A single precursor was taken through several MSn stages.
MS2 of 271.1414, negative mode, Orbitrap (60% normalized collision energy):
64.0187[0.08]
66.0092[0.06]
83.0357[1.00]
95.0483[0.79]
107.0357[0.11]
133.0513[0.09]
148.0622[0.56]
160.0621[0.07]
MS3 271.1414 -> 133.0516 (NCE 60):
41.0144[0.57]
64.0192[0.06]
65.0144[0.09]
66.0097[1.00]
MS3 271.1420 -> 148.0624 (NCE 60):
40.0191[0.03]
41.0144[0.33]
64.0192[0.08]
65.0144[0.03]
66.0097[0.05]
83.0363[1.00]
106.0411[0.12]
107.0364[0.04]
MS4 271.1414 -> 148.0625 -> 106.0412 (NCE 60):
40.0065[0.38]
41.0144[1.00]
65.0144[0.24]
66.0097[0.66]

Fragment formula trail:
C12H15N8- -(C6H10N4)-> C6H5N4-
C12H15N8- -(C6H9N3)-> C6H6N5- -(CH2N2)-> C5H4N3-
Which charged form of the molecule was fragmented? [M-H]-. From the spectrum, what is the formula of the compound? C12H16N8. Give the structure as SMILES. n1(C)c(C)nnc1CCNc1cc(C)nc2ncnn12.
